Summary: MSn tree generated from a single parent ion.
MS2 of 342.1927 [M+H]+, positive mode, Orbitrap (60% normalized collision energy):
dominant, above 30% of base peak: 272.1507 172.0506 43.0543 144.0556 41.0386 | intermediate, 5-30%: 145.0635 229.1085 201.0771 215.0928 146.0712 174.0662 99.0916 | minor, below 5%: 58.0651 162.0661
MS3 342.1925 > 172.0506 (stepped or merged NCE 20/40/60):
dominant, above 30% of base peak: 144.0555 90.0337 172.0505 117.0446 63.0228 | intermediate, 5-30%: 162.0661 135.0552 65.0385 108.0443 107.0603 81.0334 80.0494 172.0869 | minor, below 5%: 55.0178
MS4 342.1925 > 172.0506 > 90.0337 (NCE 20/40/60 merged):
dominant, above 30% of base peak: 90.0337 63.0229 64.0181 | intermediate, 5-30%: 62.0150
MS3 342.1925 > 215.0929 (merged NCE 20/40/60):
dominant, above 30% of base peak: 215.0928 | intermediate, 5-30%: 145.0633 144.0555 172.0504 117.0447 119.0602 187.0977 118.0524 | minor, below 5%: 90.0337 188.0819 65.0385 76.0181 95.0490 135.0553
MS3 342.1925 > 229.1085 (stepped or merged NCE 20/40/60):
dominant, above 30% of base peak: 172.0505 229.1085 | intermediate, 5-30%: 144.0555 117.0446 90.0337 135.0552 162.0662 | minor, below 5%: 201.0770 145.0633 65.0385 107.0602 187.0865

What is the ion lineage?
C18H24N5O2+ -(C9H18N2O)-> C9H6N3O+ -(C3H2N2O)-> C6H4N+
C18H24N5O2+ -(C7H13NO)-> C11H11N4O+
C18H24N5O2+ -(C6H11NO)-> C12H13N4O+
State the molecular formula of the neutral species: C18H23N5O2. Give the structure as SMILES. CC(C)C(=O)N1CCCN(C(=O)c2ccnc(-n3ccnc3)c2)CC1.
